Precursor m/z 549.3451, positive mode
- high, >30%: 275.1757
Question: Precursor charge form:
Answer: [2M+H]+
Question: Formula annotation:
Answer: C16H22N2O2
Question: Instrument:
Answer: Bruker timsTOF Pro 2
Question: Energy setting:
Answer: 20 eV
Question: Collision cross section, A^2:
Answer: 228.1
